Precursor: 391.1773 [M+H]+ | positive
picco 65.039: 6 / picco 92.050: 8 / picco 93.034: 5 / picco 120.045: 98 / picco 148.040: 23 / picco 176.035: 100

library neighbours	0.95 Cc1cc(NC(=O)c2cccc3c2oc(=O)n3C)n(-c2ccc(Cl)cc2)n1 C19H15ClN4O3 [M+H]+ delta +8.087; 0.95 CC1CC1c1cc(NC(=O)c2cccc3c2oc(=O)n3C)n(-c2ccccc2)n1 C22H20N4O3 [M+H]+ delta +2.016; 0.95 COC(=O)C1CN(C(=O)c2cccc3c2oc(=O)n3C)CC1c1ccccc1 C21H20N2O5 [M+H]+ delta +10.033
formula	C22H22N4O3
smiles	Cc1ccc(-n2nc(C(C)C)cc2NC(=O)c2cccc3c2oc(=O)n3C)cc1
instrument	Bruker timsTOF Pro 2
collision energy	60 eV
ccs	194.8
